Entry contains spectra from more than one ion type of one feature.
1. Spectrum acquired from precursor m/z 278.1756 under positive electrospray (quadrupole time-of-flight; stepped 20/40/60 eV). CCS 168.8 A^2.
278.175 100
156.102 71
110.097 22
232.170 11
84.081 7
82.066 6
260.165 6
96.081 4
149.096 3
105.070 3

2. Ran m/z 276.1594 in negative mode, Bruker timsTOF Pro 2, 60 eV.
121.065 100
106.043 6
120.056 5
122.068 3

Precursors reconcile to 277.1683 from 278.1756 as [M+H]+; 277.1667 from 276.1594 as [M-H]-.
1. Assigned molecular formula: C16H23NO3
2. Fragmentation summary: from the [M+H]+ precursor, 232.170 C15H22NO+, 156.102 C8H14NO2+, 110.097 C7H12N+, 84.081 C5H10N+, 82.066 C5H8N+
3. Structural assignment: Cc1ccc(C)c(OCCN2CCCC(C(=O)O)C2)c1
